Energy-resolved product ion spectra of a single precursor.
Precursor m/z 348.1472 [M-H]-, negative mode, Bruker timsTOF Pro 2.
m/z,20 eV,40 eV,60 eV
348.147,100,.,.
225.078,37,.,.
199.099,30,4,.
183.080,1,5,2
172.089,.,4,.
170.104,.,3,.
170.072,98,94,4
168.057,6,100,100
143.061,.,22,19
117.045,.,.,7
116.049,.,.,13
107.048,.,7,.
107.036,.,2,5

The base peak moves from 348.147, C19H18N5O2-, at the lowest energy to 168.057, C10H6N3-, at the highest.
- Determine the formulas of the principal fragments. 225.078 C12H9N4O-; 199.099 C11H11N4-; 170.072 C10H8N3-; 168.057 C10H6N3-; 116.049 C8H6N-
- Which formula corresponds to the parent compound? C19H19N5O2
- What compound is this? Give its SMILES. COc1cccnc1CC(=O)N1CCc2nc[nH]c2C1c1cccnc1
